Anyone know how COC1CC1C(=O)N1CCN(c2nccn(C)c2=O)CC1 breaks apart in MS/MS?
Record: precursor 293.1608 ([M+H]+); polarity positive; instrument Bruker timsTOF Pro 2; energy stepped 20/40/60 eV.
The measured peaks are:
+++ 30-100%	152.0824 [C7H10N3O+] 195.1247 [C9H15N4O+] 293.1613 [C14H21N4O3+]
++ 5-30%	71.0493 [C4H7O+] 99.0445 [C5H7O2+] 125.0715 [C6H9N2O+] 126.0676 [C5H8N3O+] 142.0866 [C7H12NO2+]
Ion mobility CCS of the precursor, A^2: 168.5
